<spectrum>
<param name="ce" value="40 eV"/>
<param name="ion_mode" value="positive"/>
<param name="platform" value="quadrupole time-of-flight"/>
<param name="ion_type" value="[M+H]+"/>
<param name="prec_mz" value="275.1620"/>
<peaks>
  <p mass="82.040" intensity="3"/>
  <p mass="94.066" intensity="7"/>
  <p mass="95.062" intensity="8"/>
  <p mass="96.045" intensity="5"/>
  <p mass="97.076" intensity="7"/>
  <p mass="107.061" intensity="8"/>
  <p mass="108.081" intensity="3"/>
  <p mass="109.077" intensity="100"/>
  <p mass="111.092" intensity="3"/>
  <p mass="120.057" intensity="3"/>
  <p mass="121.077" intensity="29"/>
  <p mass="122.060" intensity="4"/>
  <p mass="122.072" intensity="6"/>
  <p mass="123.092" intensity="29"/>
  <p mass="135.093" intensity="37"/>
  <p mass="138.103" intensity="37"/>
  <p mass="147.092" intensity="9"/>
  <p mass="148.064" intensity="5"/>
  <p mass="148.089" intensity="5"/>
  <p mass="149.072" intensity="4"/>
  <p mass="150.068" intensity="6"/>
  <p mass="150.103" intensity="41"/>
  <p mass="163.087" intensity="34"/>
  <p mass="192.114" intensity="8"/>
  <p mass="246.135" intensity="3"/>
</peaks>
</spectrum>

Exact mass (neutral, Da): 274.1542
Formulas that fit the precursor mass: C13H18N6O (+1.9 ppm), C10H19FN6O2 (-2.3 ppm), C12H22N2O5 (+6.8 ppm); 14 CHNOPSFCl formulas within 10 ppm
Deduce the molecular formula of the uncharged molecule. C13H18N6O
Give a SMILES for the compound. Cc1c(C2CNCC2C(=O)Nc2cn[nH]c2)cnn1C
